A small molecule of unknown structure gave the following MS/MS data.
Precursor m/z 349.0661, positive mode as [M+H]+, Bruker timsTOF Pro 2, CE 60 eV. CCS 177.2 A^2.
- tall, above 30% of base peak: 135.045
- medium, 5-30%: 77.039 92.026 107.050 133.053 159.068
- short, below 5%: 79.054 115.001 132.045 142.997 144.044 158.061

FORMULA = C16H13FN2O4S
SMILES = COc1ccc(-c2nc(CS(=O)(=O)c3ccc(F)cc3)no2)cc1
